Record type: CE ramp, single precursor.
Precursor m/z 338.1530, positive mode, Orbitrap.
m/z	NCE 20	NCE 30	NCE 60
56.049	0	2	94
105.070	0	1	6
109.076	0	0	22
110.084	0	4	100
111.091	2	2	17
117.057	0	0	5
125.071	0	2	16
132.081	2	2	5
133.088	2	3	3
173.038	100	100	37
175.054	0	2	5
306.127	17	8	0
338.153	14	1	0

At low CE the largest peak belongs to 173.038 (C6H9N2O2S+); by high CE, 110.084 (C6H10N2+) is largest.
- Which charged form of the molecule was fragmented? [M+H]+
- Which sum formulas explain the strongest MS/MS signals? 306.127 C15H20N3O2S+, 173.038 C6H9N2O2S+, 111.091 C6H11N2+, 110.084 C6H10N2+, 109.076 C6H9N2+, 56.049 C3H6N+
- Write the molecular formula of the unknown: C16H23N3O3S
- What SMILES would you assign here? COC(CNS(=O)(=O)c1c(C)nn(C)c1C)c1ccccc1C
